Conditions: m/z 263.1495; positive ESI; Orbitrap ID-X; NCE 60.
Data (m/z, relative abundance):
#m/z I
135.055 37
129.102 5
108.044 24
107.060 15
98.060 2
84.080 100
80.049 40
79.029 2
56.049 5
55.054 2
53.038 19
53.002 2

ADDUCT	[M+H]+
FORMULA	C13H18N4O2
SMILES	C1CCCC(NC(=O)c2cncnc2CC)C(=O)N1
